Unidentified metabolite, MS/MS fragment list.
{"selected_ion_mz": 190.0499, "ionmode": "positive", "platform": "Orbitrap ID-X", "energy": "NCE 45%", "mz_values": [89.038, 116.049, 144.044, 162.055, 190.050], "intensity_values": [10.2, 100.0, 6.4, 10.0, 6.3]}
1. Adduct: [M+H]+
2. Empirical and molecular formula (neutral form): C10H7NO3
3. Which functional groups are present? carboxylic acid; benzene ring
4. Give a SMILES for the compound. O=C(O)c1coc(-c2ccccc2)n1
